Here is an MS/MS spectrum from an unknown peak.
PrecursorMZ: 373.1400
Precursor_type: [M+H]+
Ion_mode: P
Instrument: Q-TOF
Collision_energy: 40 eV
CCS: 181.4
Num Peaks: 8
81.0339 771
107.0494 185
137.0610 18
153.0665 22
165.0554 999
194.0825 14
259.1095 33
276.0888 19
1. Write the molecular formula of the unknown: C19H20N2O6
2. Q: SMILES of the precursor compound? O=C(O)COc1cccc(CNC(=O)C2CC(=O)N(Cc3ccco3)C2)c1
